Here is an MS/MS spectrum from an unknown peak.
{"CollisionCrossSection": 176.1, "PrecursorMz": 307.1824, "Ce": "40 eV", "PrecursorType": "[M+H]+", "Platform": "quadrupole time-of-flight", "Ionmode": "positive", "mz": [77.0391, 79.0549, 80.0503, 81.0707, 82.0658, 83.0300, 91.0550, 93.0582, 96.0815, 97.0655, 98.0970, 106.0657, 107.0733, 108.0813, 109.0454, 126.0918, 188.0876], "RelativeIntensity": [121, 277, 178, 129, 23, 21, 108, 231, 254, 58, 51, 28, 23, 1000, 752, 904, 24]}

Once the [M+H]+ adduct is accounted for, M = 307.1824 - 1.0073 = 306.1751 Da.
Accurate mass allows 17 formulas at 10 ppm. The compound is C17H23FN2O2 (+2.5 ppm, 7 rings plus double bonds).
Assign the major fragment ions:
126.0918 C7H12NO+, loss of C10H12FNO
109.0454 C7H6F+, loss of C10H18N2O2; fluorobenzyl
108.0813 C7H10N+, loss of C10H14FNO2
97.0655 C6H9O+, loss of C11H15FN2O
96.0815 C6H10N+, loss of C11H14FNO2
81.0707 C6H9+, loss of C11H15FN2O2
77.0391 C6H5+, loss of C11H19FN2O2; phenyl
These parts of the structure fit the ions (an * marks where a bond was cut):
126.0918 *CN1CC(O)C2(CC2)C1
109.0454 *Cc1cccc(F)c1
108.0813 *CN1CC(*)C2(CC2)C1
97.0655 *CC(O)C1(C*)CC1
Correct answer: CCN(Cc1cccc(F)c1)C(=O)CN1CC(O)C2(CC2)C1 with formula C17H23FN2O2
